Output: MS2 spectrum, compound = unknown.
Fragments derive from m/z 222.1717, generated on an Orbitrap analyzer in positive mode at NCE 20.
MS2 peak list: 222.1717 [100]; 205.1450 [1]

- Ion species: [M+H]+
- Elemental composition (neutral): C11H19N5
- Candidate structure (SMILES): CC(C)c1cc(N2CCC(N)C2)nc(N)n1
